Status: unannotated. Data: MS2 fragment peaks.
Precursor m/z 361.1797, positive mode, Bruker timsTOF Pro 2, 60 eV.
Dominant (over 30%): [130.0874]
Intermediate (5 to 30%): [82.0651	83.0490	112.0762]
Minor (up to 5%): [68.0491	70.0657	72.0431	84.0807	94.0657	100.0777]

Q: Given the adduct [M+H]+, what is the neutral mass? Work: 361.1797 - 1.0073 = 360.1724 Da.
Accurate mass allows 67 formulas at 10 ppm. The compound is C16H28N2O5S (+1.5 ppm, 4 rings plus double bonds).
The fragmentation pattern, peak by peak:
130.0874 C6H12NO2+, loss of C10H17NO3S
112.0762 C6H10NO+, loss of C10H19NO4S
94.0657 C6H8N+, loss of C10H21NO5S
83.0490 C5H7O+, loss of C11H22N2O4S
82.0651 C5H8N+, loss of C11H21NO5S
70.0657 C4H8N+, loss of C12H21NO5S; pyrrolinium (proline/pyrrolidine immonium)
Correct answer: O=C(CN1CC(O)CC1CO)N(C1CCCC1)C1CCS(=O)(=O)C1 with formula C16H28N2O5S
